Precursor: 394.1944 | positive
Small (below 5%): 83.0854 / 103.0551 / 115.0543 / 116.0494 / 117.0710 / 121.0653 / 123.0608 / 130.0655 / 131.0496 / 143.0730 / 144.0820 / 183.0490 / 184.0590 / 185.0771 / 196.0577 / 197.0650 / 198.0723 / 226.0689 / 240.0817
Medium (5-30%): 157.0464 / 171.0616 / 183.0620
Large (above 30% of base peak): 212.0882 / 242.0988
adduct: [M+H]+
neutral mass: 393.1864
candidate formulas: C20H25F2N3O3 (+1.8 ppm), C14H26F2N7O2P (+4.5 ppm), C18H25ClFN7 (+6.9 ppm); 80 CHNOPSFCl formulas within 10 ppm
formula: C20H25F2N3O3
precursor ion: C20H26F2N3O3+
name: 4-[(5-cyclohexyl-1,2,4-oxadiazol-3-yl)methyl]-2-[3-(difluoromethoxy)phenyl]morpholine
smiles: C1(c2nc(CN3CCOC(c4cccc(OC(F)F)c4)C3)no2)CCCCC1
instrument: Bruker timsTOF Pro 2
collision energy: 40 eV
ccs: 191.8
